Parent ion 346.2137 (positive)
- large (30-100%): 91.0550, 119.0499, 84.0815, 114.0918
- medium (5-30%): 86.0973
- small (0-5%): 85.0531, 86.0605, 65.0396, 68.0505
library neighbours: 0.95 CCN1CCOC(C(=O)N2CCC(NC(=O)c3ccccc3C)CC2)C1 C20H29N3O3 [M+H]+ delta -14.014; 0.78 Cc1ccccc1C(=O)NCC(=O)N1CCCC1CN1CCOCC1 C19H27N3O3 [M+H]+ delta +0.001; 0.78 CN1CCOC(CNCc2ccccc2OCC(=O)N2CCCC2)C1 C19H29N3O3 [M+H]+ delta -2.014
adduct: [M+H]+
formula: C19H27N3O3
fragments: 119.0499 C8H7O+, 114.0918 C6H12NO+, 91.0550 C7H7+, 86.0973 C5H12N+, 84.0815 C5H10N+
groups: amide; tertiary amine; benzene ring; piperazine; morpholine
smiles: CCN1CCOC(C(=O)N2CCN(C(=O)c3ccc(C)cc3)CC2)C1
name: 4-ethyl-2-[4-(4-methylbenzoyl)piperazine-1-carbonyl]morpholine
instrument: Bruker timsTOF Pro 2
collision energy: 60 eV
